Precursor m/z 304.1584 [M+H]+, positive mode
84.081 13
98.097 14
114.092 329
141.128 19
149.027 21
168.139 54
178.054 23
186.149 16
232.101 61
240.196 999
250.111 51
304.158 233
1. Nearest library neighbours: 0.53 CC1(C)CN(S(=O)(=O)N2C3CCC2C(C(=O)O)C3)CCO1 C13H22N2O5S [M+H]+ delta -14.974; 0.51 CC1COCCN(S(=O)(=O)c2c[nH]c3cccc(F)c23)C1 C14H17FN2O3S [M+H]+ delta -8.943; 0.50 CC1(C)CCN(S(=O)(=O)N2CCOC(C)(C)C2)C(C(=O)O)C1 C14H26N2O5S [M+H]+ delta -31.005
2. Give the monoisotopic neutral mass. 303.1504
3. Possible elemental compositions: C14H25NO4S (+2.3 ppm), C12H22FN5OS (-5.9 ppm), C10H18F5N5 (+9.5 ppm); 20 CHNOPSFCl formulas within 10 ppm
4. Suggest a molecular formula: C14H25NO4S
5. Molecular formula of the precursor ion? C14H26NO4S+
6. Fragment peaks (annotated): 250.111 C10H20NO4S+, 232.101 C10H18NO3S+, 114.092 C6H12NO+
7. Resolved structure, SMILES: O=S(=O)(CC1CCOC1)N1CCCC(OCC2CC2)C1
8. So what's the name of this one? 3-(cyclopropylmethoxy)-1-[(oxolan-3-yl)methanesulfonyl]piperidine
9. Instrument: Bruker timsTOF Pro 2
10. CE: 20 eV
11. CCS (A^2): 167.7
